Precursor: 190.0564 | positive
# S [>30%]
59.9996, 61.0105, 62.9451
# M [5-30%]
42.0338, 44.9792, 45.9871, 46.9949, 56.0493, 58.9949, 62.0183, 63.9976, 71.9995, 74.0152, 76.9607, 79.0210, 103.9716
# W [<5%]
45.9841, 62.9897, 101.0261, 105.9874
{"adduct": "[M+H]+", "formula": "C6H12N3PS", "fragments": "105.9874 C2H5NPS+; 103.9716 C2H3NPS+; 42.0338 C2H4N+", "class": "Organic acids and derivatives > Organic thiophosphoric acids and derivatives", "smiles": "S=P(N1CC1)(N1CC1)N1CC1", "name": "thiotepa", "instrument": "Orbitrap ID-X", "collision_energy": "60% (normalized)"}
